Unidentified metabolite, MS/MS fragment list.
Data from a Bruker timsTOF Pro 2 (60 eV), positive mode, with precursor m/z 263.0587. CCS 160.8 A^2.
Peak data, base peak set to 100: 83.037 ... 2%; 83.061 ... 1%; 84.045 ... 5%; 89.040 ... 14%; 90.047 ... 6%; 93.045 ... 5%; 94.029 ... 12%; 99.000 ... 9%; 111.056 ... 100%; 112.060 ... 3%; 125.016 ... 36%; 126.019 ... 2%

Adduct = [M+H]+
Formula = C13H11ClN2O2
Rdbe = 9
Smiles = O=C(Cc1cccc(Cl)c1)Nc1c[nH]ccc1=O
Name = 2-(3-chlorophenyl)-N-(4-hydroxypyridin-3-yl)acetamide
